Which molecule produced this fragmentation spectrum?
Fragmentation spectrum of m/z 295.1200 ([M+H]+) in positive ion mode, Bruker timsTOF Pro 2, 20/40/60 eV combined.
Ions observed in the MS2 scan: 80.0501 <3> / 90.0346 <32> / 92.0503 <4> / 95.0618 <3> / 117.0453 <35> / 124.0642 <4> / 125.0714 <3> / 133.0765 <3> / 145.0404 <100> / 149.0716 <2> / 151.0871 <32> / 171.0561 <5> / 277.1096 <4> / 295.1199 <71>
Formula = C16H14N4O2
Name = 7-{6-methyl-1H,2H,3H-pyrido[2,3-b][1,4]oxazine-1-carbonyl}-1H-indazole
Smiles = Cc1ccc2c(n1)OCCN2C(=O)c1cccc2cn[nH]c12
